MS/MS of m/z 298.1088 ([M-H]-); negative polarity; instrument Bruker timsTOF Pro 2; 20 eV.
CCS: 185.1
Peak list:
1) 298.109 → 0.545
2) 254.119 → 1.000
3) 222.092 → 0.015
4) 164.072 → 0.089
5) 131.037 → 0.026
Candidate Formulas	C17H17NO4 (+1.1 ppm), C11H19F2NO6 (-6.6 ppm), C8H22N5O3PS (-6.8 ppm), C17H18ClN3 (-9.5 ppm); 33 CHNOPSFCl formulas within 10 ppm
Formula	C17H17NO4
Groups	carboxylic acid, amide, methoxy, benzene ring
Smiles	COC(C(=O)NCc1ccc(C(=O)O)cc1)c1ccccc1
